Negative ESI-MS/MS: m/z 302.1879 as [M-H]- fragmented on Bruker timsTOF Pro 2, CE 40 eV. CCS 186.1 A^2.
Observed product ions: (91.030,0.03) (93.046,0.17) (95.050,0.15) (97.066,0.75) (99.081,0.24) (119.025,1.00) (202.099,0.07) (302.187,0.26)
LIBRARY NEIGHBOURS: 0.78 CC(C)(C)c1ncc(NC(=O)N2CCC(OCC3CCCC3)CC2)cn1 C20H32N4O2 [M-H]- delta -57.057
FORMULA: C17H25N3O2
SMILES: O=C(Nc1cccnc1)N1CCC(OC2CCCCC2)CC1
NAME: 4-(cyclohexyloxy)-N-(pyridin-3-yl)piperidine-1-carboxamide
